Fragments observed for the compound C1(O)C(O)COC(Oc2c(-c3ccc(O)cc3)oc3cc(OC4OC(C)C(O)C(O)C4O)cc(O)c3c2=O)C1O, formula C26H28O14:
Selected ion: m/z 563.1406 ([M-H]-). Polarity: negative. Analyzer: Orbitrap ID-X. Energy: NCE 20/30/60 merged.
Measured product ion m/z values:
227.0350 2
255.0289 33 C14H7O5-
283.0236 100 C15H7O6-
284.0313 2 C15H8O6-
285.0390 18 C15H9O6-
417.0815 3 C20H17O10-
430.0889 19 C21H18O10-
431.0970 11 C21H19O10-
563.1395 8 C26H27O14-
